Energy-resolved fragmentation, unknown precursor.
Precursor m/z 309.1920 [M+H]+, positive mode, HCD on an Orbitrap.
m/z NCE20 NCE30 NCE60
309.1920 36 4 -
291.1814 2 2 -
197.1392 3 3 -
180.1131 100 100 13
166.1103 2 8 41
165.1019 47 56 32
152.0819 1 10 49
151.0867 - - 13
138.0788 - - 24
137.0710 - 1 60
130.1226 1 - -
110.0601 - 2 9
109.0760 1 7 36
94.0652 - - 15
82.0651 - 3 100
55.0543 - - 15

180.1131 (C9H14N3O+) rules the low-energy spectrum, and 82.0651 (C5H8N+) rules the high-energy one.
{"fragments": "180.1131 C9H14N3O+; 166.1103 C9H14N2O+; 165.1019 C9H13N2O+; 152.0819 C7H10N3O+; 151.0867 C8H11N2O+; 138.0788 C7H10N2O+; 137.0710 C7H9N2O+; 109.0760 C6H9N2+", "formula": "C15H24N4O3", "smiles": "CCNC(=O)N1CCCCC1c1nnc(C2CCOCC2)o1"}
